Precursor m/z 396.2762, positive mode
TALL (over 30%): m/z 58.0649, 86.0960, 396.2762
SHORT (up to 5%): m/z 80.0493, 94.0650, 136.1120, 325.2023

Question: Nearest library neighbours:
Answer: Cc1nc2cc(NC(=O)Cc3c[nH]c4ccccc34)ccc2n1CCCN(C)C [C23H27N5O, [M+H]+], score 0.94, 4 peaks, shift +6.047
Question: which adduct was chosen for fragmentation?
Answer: [M+H]+
Question: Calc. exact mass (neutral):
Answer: 395.2685
Question: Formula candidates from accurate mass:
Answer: C20H42FNOS2 (-0.7 ppm), C23H33N5O (+1.0 ppm), C20H34FN5O2 (-1.8 ppm), C18H33F4N5 (+4.3 ppm), C22H37NO5 (+4.4 ppm); 14 CHNOPSFCl formulas within 5 ppm
Question: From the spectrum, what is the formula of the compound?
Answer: C23H33N5O
Question: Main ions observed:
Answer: 325.2023 C19H25N4O+, 86.0960 C5H12N+, 80.0493 C5H6N+, 58.0649 C3H8N+
Question: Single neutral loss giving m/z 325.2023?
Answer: C4H9N
Question: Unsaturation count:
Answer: 10
Question: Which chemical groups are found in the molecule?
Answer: amide, tertiary amine, benzene ring, imidazole
Question: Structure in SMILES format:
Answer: Cc1nc2cc(NC(=O)C(CC(C)C)n3cccc3)ccc2n1CCCN(C)C
Question: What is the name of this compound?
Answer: N-{1-[3-(dimethylamino)propyl]-2-methyl-1H-benzimidazol-5-yl}-4-methyl-2-(1H-pyrrol-1-yl)pentanamide
Question: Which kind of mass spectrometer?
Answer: Orbitrap ID-X, MSn scans merged into one pseudo-MS2
Question: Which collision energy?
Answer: merged NCE 20/30/40/60
